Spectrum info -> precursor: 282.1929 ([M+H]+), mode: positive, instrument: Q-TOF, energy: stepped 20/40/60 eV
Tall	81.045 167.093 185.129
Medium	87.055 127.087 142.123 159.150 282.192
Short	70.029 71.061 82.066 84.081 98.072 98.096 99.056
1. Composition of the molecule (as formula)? C13H23N5O2
2. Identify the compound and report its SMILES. CC1CN(CCNC(=O)NCc2cc[nH]n2)CC(C)O1
